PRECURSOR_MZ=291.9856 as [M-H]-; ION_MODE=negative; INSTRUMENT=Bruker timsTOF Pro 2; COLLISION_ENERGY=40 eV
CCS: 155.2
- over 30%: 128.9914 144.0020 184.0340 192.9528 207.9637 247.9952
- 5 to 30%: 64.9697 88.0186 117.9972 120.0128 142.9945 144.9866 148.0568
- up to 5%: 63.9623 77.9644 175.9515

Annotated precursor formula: C10H8ClFNO4S-. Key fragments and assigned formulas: 247.9952 C9H8ClFNO2S-, 207.9637 C6H4ClFNO2S-, 192.9528 C6H3ClFO2S-, 128.9914 C6H3ClF-, 120.0128 C3H6NO2S-, 117.9972 C3H4NO2S-, 77.9644 NO2S-, 64.9697 HO2S-. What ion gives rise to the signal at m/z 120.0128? C3H6NO2S-. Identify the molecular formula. C10H9ClFNO4S. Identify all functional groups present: lactone; sulfonamide; benzene ring; aryl fluoride; aryl chloride. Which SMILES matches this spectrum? O=C1CC(NS(=O)(=O)c2cc(F)cc(Cl)c2)CO1.
